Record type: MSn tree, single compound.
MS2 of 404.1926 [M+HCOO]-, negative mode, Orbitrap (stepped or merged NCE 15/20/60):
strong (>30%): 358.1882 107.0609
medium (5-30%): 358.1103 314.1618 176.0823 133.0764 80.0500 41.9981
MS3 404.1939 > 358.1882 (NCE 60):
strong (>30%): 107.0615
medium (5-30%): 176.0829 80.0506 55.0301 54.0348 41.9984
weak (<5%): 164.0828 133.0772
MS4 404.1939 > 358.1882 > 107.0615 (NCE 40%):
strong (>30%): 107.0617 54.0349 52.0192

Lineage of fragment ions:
C19H26N5O5- -(CH2O2)-> C18H24N5O3- -(C12H17N3O3)-> C6H7N2-
FORMULA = C18H25N5O3
SMILES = C1(C)OC(C)Cc2c(C(=O)N3CCC(C)(c4nc(C)no4)CC3)n[nH]c21
